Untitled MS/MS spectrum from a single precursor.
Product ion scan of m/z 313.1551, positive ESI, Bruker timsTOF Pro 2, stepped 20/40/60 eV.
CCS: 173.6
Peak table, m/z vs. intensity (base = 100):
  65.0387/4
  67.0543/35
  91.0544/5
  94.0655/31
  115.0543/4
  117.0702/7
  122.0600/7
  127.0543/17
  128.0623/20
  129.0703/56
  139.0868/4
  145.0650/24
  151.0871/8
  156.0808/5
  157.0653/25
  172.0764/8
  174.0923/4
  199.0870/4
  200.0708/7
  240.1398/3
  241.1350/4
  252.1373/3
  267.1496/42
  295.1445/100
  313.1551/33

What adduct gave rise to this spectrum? [M+H]+
Monoisotopic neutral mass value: 312.1474
Which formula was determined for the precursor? C18H21N2O3+
Base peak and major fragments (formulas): 295.1445 C18H19N2O2+, 267.1496 C17H19N2O+, 157.0653 C11H9O+, 145.0650 C10H9O+, 129.0703 C10H9+, 128.0623 C10H8+, 94.0655 C6H8N+, 67.0543 C5H7+
m/z 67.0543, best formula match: C5H7+
Neutral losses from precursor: H2O (water) to 295.1445; CH2O2 (formic acid (or H2O + CO)) to 267.1496
What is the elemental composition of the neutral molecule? C18H20N2O3
Anyone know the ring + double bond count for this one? 10
Functional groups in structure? carboxylic acid; amide; nitrile; benzene ring; pyrrolidine
Candidate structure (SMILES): N#CC1(C(=O)N2CC(C(=O)O)C(c3ccccc3)C2)CCCC1
Identity: rac-(3R,4R)-1-(1-cyanocyclopentanecarbonyl)-4-phenylpyrrolidine-3-carboxylic acid
